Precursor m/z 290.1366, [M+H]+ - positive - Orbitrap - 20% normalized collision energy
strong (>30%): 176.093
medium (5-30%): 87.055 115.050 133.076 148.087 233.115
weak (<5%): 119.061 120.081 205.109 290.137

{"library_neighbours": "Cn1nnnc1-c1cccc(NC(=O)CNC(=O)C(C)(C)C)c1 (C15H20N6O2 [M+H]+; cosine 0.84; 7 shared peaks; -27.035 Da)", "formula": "C12H15N7O2", "precursor_ion": "C12H16N7O2+", "fragments": "233.115 C10H13N6O+; 176.093 C8H10N5+; 133.076 C8H9N2+; 115.050 C4H7N2O2+; 87.055 C3H7N2O+", "rdbe": "9", "smiles": "Cn1nnnc1-c1cccc(NC(=O)CNC(=O)CN)c1"}
